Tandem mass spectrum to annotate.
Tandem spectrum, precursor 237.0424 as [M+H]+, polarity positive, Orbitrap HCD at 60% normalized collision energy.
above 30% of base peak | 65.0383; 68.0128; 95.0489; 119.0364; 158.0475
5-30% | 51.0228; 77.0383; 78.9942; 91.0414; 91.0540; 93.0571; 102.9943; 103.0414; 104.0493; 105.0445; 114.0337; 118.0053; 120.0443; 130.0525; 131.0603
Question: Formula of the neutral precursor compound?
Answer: C11H9ClN2O2
Question: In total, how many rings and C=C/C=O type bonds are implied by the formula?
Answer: 8
Question: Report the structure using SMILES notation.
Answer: COc1cc(Cl)nn(-c2ccccc2)c1=O
